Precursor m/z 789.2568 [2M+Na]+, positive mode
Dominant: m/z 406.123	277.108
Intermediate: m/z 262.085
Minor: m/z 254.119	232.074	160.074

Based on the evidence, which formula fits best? C22H19F2NO3. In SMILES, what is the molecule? CCOc1ccccc1NC(=O)C(Oc1ccc(F)cc1F)c1ccccc1. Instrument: Bruker timsTOF Pro 2. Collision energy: 40 eV. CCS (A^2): 274.0.
